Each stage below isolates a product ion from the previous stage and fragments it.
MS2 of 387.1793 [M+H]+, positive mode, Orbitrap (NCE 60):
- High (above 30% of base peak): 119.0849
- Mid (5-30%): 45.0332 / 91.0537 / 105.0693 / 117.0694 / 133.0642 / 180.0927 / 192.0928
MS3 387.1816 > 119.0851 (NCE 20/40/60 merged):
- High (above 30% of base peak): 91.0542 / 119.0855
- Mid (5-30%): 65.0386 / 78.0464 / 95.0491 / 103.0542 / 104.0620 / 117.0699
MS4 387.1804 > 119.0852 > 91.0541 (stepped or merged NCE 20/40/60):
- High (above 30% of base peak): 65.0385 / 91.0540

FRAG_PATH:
C22H27O6+ -(C13H16O6)-> C9H11+ -(C2H4)-> C7H7+
{"formula": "C22H26O6", "class": "Organoheterocyclic compounds > Isocoumarans", "smiles": "CCc1ccc(Cc2ccc3c(c2)C2(OC3)OC(CO)C(O)C(O)C2O)cc1", "name": "Tofogliflozin"}
